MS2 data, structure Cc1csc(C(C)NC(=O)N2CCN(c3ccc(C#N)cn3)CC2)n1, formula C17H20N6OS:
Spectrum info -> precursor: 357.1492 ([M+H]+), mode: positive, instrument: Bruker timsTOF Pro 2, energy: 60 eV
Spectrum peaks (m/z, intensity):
m/z 173.083 , 21 "C9H9N4+" / 172.087 , 25 "C10H10N3+" / 146.072 , 131 "C8H8N3+" / 126.038 , 999 "C6H8NS+" / 119.061 , 33 "C7H7N2+" / 103.029 , 64 "C6H3N2+" / 73.011 , 177
